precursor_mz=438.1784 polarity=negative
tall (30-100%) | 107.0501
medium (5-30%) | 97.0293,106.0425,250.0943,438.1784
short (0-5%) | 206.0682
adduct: [M-H]-
candidate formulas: C22H25N5O5 (+0.2 ppm), C18H30FNO10 (+0.7 ppm), C21H29NO9 (+3.3 ppm), C18H33NO9S (-4.4 ppm), C21H28F2N3O3P (+4.6 ppm); 75 CHNOPSFCl formulas within 5 ppm
formula: C22H25N5O5
fragments: 250.0943 C10H12N5O3-; 107.0501 C7H7O-; 106.0425 C7H6O-
rdbe: 13
smiles: Cc1ccccc1OCC(O)Cn1c(NCc2ccco2)nc2c1c(=O)n(C)c(=O)n2C
instrument: Orbitrap ID-X, MSn scans merged into one pseudo-MS2
collision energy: merged NCE 20/30/40/60
